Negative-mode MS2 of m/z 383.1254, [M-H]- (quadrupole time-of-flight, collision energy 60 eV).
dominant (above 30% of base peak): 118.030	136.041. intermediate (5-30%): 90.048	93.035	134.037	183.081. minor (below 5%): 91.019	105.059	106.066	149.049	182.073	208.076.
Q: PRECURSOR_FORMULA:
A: C20H19N2O6-
Q: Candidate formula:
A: C20H20N2O6
Q: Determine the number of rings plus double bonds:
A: 12
Q: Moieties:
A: carboxylic acid; amide; benzene ring; morpholine
Q: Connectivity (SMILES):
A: NC(=O)c1ccccc1OCc1cccc(C(=O)N2CCOCC2C(=O)O)c1
Q: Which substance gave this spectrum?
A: 4-{3-[(2-carbamoylphenoxy)methyl]benzoyl}morpholine-3-carboxylic acid
